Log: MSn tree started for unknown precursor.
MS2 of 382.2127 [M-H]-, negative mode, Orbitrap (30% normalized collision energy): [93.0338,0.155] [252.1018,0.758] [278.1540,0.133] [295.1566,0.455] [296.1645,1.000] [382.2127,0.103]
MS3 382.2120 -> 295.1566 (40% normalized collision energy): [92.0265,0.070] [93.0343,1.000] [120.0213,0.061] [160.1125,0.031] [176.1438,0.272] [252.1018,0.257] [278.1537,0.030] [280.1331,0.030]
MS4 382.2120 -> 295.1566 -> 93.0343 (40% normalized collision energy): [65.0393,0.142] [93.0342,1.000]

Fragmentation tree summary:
C22H28N3O3- -(C3H7N2O)-> C19H21NO2- -(C13H16NO)-> C6H5O-
Q: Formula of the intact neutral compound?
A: C22H29N3O3
Q: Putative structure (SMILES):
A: CC(Oc1ccc(C(=O)Nc2c(C(C)C)cccc2C(C)C)cc1)C(=O)NN
